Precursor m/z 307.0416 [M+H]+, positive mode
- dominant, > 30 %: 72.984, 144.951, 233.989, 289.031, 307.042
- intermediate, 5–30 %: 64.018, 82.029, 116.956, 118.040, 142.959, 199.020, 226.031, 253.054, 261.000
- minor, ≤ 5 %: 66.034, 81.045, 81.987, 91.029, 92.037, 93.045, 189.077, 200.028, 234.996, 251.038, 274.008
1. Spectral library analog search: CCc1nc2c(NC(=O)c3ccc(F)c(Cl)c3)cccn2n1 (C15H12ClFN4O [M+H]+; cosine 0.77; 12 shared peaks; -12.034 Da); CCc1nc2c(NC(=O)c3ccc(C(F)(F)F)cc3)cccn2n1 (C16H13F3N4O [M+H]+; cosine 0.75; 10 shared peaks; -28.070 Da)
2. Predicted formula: C13H11ClN4OS
3. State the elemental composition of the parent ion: C13H12ClN4OS+
4. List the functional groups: amide, pyridine, thiophene, aryl chloride
5. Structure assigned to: 5-CHLORO-N-{2-ETHYL-[1,2,4]TRIAZOLO[1,5-A]PYRIDIN-8-YL}THIOPHENE-2-CARBOXAMIDE
6. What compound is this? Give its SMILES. O=C(Nc1cccn2nc(CC)nc12)c1ccc(Cl)s1
7. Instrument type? Orbitrap ID-X, MSn scans merged into one pseudo-MS2
8. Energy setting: merged NCE 20/30/40/60
